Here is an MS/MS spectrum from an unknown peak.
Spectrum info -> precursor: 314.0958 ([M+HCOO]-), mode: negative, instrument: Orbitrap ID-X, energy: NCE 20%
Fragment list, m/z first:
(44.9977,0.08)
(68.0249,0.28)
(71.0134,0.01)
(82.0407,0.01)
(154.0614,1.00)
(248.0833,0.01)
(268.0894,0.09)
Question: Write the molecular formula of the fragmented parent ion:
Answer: C13H14F2N3O4-
Question: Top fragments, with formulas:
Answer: 268.0894 C12H12F2N3O2-; 154.0614 C6H8N3O2-; 68.0249 C2H2N3-
Question: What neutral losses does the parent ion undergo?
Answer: CH2O2 (formic acid from the adduct) to 268.0894
Question: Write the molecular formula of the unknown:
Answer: C12H13F2N3O2
Question: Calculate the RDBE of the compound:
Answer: 7
Question: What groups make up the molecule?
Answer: alcohol, benzene ring, aryl fluoride
Question: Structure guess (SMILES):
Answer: CC(O)C(O)(Cn1cncn1)c1ccc(F)cc1F
